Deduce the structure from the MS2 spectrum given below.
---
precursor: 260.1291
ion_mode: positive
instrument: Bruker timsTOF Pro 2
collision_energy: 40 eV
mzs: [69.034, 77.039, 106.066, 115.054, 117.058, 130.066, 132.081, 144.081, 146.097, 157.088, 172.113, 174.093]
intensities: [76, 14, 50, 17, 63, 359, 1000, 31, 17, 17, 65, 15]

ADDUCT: [M+H]+
NEUTRAL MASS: 259.1208
PRECURSOR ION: C15H18NO3+
FRAGMENTS: 132.081 C9H10N+; 130.066 C9H8N+; 69.034 C4H5O+
FORMULA: C15H17NO3
RDBE: 8
GROUPS: carboxylic acid, amide, benzene ring
NAME: 2-(1-cyclopropanecarbonyl-1,2,3,4-tetrahydroquinolin-4-yl)acetic acid
SMILES: C(=O)(O)CC1CCN(C(=O)C2CC2)c2ccccc21
